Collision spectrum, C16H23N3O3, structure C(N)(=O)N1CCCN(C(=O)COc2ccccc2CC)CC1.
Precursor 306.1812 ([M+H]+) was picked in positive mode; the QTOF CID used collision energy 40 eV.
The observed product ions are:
s, > 30 %: 105.070 [C8H9+] 135.081 [C9H11O+]
m, 5–30 %: 79.054 [C6H7+] 82.065 [C5H8N+] 98.061 [C5H8NO+] 99.092 [C5H11N2+] 101.107 [C5H13N2+] 103.055 [C8H7+] 112.076 [C6H10NO+] 113.084 [C6H11NO+] 120.057 127.087 [C6H11N2O+] 133.065 [C9H9O+] 139.087 [C7H11N2O+] 163.075 [C10H11O2+] 218.118 [C13H16NO2+]
